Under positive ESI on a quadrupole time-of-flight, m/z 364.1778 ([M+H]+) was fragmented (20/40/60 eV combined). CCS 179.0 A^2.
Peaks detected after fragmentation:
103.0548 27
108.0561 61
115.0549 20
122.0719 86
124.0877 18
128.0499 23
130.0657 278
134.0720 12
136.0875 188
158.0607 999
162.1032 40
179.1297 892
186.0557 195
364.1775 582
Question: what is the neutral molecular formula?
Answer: C20H21N5O2
Question: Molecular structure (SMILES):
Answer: c1cnnc(N2CCCN(C(=O)Cc3cc4ccccc4[nH]c3=O)CC2)c1
